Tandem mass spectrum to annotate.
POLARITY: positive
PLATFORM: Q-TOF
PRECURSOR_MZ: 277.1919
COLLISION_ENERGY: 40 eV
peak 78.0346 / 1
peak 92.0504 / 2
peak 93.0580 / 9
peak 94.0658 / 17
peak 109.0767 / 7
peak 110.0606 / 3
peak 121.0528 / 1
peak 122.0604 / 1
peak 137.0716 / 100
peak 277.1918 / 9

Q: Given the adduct [M+H]+, what is the neutral mass? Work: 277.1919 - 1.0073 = 276.1846 Da.
10 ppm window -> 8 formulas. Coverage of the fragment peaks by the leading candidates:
C9H24N8S +0.6 ppm, 23%
C14H29O3P -2.9 ppm, 0%
C16H24N2O2 +3.1 ppm, 99%
C15H29ClO2 -3.6 ppm, 0%
C9H21FN8O +8.6 ppm, 26%
Since C16H24N2O2 explains more fragment intensity than any rival, it was chosen (+3.1 ppm, RDBE 6).
Key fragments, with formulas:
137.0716 C7H9N2O+, loss of C9H16O
109.0767 C6H9N2+, loss of C10H16O2
94.0658 C6H8N+, loss of C10H17NO2
93.0580 C6H7N+, loss of C10H18NO2
Everything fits Cc1cc(C(=O)NC(CCO)C2CCCCC2)ccn1, a C16H24N2O2 molecule.
